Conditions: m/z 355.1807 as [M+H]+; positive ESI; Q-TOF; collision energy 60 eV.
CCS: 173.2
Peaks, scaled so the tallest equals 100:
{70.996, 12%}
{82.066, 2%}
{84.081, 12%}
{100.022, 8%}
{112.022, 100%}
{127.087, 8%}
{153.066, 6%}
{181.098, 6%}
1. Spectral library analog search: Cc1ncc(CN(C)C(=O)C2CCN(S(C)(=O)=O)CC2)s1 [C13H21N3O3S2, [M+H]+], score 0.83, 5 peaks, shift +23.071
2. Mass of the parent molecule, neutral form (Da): 354.1726
3. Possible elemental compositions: C13H27FN4O4S (-0.8 ppm), C16H26N4O3S (+2.4 ppm), C13H25ClF2N6O (-3.4 ppm), C10H27N8O2PS (+5.3 ppm); 49 CHNOPSFCl formulas within 10 ppm
4. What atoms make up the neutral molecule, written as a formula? C16H26N4O3S
5. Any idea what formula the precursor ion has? C16H27N4O3S+
6. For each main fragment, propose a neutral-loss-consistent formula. 112.022 C5H6NS+, 100.022 C4H6NS+, 84.081 C5H10N+
7. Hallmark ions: 84.081 = tetrahydropyridinium (piperidine type)
8. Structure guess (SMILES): COCCC(=O)N1CCC(NC(=O)N(C)Cc2cnc(C)s2)CC1
9. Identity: 1-[1-(3-methoxypropanoyl)piperidin-4-yl]-3-methyl-3-[(2-methyl-1,3-thiazol-5-yl)methyl]urea
